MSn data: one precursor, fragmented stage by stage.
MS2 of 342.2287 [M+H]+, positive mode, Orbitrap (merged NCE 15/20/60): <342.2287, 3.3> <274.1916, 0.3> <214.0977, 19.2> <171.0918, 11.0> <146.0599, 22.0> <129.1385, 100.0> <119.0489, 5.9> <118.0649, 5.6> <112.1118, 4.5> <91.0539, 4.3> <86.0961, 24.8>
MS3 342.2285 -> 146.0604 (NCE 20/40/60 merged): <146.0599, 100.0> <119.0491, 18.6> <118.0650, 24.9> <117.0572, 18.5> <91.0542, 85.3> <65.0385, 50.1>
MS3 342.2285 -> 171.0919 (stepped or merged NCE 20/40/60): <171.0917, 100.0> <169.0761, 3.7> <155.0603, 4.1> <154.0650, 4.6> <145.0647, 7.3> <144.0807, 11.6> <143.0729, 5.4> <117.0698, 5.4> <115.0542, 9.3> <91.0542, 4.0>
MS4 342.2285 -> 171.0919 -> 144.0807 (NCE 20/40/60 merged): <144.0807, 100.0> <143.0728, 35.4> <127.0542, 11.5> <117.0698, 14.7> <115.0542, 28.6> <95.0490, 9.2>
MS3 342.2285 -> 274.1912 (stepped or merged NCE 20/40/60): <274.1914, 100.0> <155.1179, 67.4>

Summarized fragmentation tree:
C19H28N5O+ -(C10H20N4)-> C9H8NO+
C19H28N5O+ -(C8H17N3O)-> C11H11N2+ -(CHN)-> C10H10N+
C19H28N5O+ -(C3H4N2)-> C16H24N3O+
1. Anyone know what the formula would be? C19H27N5O
2. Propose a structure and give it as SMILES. CC1(C)CN(C(=O)NCc2ccccc2Cn2cccn2)CCCN1
